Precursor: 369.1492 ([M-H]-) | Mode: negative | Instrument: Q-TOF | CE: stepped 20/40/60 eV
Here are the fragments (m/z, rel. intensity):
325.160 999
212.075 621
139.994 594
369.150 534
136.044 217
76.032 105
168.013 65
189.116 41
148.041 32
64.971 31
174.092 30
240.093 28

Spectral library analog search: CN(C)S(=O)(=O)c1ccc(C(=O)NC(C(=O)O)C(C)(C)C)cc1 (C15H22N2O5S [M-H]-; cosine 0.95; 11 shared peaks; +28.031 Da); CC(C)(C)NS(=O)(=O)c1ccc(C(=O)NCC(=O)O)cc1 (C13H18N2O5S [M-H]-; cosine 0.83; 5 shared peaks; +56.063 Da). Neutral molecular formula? C17H26N2O5S. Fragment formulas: 325.160 C16H25N2O3S-; 212.075 C10H14NO2S-; 139.994 C6H4O2S-. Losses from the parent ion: CO2 (carbon dioxide) to 325.160. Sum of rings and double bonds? 6. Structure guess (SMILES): c1cc(S(=O)(=O)N(CC)CC)ccc1C(=O)NC(C(=O)O)C(C)(C)C.
